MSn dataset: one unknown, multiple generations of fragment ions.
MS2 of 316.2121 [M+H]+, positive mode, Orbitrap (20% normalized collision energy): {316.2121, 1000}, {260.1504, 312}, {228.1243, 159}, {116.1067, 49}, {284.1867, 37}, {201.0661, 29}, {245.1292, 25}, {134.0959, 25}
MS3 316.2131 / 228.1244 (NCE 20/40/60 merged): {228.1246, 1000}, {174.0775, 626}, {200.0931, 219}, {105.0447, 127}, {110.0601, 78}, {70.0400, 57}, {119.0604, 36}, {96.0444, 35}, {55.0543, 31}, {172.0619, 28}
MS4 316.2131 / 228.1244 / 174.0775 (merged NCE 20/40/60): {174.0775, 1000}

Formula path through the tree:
C17H26N5O+, minus C5H12O gives C12H14N5+, minus C4H6 gives C8H8N5+
- Empirical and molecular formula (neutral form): C17H25N5O
- Canonical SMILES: COC1CCN(c2nnc(-c3ccccn3)n2CC(C)C)CC1
